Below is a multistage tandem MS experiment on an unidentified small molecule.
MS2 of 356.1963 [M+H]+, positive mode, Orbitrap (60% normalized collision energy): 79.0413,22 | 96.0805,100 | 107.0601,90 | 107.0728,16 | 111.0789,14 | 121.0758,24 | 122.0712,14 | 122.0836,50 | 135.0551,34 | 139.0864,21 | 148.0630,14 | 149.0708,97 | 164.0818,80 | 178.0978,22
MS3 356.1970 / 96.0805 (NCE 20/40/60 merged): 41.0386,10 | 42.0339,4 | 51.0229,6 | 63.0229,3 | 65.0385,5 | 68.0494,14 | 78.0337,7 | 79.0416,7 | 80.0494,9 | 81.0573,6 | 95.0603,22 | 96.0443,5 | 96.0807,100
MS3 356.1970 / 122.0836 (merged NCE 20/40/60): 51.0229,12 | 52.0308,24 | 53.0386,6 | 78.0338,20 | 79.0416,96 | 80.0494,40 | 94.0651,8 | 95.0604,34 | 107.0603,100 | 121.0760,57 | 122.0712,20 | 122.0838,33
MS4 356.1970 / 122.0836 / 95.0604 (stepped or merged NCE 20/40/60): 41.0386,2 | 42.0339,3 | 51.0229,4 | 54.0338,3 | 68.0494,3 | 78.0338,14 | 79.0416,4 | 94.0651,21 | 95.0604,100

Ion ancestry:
C20H26N3O3+, minus C14H16N2O3 gives C6H10N+
C20H26N3O3+, minus C13H16NO3 gives C7H10N2+, minus C2H3 gives C5H7N2+
1. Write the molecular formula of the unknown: C20H25N3O3
2. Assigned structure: c12ccccc1C(CNC(=O)c1cnccc1N(C)C)(COC)OCC2
